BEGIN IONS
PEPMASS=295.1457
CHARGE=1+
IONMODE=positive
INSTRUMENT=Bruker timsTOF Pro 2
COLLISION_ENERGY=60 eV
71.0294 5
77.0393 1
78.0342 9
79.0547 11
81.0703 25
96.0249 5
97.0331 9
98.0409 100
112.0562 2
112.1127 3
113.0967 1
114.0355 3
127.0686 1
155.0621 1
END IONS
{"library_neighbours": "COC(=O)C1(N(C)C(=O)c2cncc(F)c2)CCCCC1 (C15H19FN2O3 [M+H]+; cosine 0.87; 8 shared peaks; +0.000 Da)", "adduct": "[M+H]+", "formula": "C15H19FN2O3", "fragments": "98.0409 C5H5FN+; 97.0331 C5H4FN+; 96.0249 C5H3FN+; 81.0703 C6H9+; 79.0547 C6H7+; 78.0342 C5H4N+", "groups": "ester; amide; methoxy; pyridine; aryl fluoride", "smiles": "COC(=O)C1(N(C)C(=O)c2ccncc2F)CCCCC1"}
